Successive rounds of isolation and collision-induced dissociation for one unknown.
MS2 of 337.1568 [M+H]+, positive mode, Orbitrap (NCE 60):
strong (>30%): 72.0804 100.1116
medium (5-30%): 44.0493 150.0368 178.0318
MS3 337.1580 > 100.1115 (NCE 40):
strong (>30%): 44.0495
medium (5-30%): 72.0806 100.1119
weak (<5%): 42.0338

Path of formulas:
C17H25N2O3S+ -(C11H11NO3S)-> C6H14N+
Question: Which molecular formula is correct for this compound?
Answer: C17H24N2O3S
Question: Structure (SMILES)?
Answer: c1ccc2c(c1)NC(=O)C(C)(CC(=O)OCCN(CC)CC)S2
